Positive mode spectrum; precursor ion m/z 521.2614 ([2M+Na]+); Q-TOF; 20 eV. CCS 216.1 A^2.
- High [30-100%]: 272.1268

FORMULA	C14H19NO3
FRAGMENTS	272.1268 C14H19NNaO3+
